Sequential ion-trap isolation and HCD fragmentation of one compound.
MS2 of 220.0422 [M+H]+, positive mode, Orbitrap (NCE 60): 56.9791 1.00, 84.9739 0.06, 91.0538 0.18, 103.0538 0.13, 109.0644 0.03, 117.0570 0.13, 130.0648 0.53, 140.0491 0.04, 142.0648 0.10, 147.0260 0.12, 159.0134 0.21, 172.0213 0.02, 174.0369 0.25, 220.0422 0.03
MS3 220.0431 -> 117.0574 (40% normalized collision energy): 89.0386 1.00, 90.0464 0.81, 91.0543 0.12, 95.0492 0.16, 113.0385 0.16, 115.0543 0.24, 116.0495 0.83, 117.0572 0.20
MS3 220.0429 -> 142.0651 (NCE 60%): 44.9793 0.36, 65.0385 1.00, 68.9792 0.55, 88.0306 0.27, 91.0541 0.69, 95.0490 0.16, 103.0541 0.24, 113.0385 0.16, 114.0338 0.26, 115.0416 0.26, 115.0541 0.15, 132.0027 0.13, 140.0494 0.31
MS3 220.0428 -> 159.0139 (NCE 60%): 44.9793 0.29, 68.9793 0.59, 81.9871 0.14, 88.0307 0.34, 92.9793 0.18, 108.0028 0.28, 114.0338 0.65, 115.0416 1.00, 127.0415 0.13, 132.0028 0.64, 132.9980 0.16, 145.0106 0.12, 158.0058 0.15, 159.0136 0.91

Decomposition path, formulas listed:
C11H10NO2S+ -(C2H5O2)-> C9H5NS+
- Formula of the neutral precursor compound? C11H9NO2S
- Top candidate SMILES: Cc1ccc(-c2nc(C(=O)O)cs2)cc1
